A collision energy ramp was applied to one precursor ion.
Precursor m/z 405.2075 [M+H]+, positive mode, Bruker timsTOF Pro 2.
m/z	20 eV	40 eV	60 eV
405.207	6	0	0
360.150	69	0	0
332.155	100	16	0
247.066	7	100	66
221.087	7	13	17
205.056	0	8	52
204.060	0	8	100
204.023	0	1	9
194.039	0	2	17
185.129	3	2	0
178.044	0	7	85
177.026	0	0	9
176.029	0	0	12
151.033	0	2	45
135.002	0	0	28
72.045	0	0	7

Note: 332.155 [C16H22N5OS+] is the top peak at low CE, replaced by 204.060 [C10H10N3S+] once the energy is high.
formula: C19H28N6O2S
smiles: CC(C)CC(NC(=O)N1CCN(c2ncnc3sccc23)CC1)C(=O)N(C)C
name: N,N,4-trimethyl-2-[(4-{thieno[2,3-d]pyrimidin-4-yl}piperazine-1-carbonyl)amino]pentanamide
